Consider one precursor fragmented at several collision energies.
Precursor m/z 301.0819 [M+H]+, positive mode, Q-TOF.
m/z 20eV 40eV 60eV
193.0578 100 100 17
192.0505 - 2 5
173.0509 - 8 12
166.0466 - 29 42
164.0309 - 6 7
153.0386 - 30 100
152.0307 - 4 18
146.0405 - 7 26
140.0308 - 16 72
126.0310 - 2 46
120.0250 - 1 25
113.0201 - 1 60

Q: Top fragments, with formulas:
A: 193.0578 C10H7F2N2+, 173.0509 C10H6FN2+, 146.0405 C9H5FN+, 113.0201 C6H3F2+
Q: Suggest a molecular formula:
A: C13H14F2N2O2S
Q: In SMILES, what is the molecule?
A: COCCS(=O)Cc1ccn(-c2ccc(F)cc2F)n1
